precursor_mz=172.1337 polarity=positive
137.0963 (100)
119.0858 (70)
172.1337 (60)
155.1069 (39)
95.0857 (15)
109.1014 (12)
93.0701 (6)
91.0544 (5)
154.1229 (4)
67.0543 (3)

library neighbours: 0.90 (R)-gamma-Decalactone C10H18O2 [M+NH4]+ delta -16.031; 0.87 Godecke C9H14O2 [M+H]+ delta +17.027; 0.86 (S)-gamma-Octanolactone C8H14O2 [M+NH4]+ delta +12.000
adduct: [M+H]+
neutral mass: 171.1259
candidate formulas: C9H17NO2 (+2.9 ppm)
formula: C9H17NO2
precursor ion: C9H18NO2+
fragments: 155.1069 C9H15O2+, 137.0963 C9H13O+, 119.0858 C9H11+
neutral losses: H3N (ammonia) to 155.1069
rdbe: 2
smiles: C(CC1CCCCC1N)C(=O)O
name: 3-(2-aminocyclohexyl)propanoic acid
instrument: Orbitrap ID-X
collision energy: NCE 20%
